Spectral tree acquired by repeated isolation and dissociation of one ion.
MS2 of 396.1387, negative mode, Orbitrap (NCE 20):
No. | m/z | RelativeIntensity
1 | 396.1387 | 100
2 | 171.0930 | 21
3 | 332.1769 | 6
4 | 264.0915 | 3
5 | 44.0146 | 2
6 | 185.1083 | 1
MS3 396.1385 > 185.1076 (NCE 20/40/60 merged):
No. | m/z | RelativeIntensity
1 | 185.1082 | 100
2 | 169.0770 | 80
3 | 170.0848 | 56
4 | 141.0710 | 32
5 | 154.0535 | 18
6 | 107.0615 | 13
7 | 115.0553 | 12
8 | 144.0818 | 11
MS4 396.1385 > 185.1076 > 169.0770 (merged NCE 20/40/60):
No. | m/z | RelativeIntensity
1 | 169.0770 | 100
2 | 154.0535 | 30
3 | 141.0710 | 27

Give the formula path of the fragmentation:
C21H22N3O3S- -(C9H9NO3S)-> C12H13N2- -(CH4)-> C11H9N2-
{"adduct": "[M-H]-", "formula": "C21H23N3O3S", "smiles": "CC(=O)c1ccc(S(=O)(=O)NCCn2nc(C)c(-c3ccccc3)c2C)cc1"}
